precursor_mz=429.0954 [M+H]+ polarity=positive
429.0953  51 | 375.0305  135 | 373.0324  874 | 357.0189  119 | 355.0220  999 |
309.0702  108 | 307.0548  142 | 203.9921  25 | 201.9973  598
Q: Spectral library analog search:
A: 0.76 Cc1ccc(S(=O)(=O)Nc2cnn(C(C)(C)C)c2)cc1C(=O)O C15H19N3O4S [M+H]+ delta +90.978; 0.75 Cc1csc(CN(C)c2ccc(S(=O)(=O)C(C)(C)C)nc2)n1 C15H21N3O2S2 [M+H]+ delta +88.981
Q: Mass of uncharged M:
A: 428.0876
Q: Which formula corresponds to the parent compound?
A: C18H21FN2O5S2
Q: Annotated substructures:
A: amide; sulfone; sulfonamide; benzene ring; aryl fluoride
Q: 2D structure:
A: CC(C)(C)S(=O)(=O)Cc1cccc(NC(=O)c2ccc(S(N)(=O)=O)c(F)c2)c1
Q: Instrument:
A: Bruker timsTOF Pro 2
Q: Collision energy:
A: 20 eV
Q: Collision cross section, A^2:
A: 204.2
